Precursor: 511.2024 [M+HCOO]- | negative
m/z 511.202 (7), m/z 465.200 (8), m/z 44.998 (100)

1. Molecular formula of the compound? C25H30N4O3S
2. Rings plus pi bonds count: 13
3. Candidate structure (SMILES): Cc1nn(-c2ccccc2)c(C)c1S(=O)(=O)N1CCC(C(=O)NCCc2ccccc2)CC1
4. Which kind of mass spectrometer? Orbitrap ID-X
5. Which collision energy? NCE 15
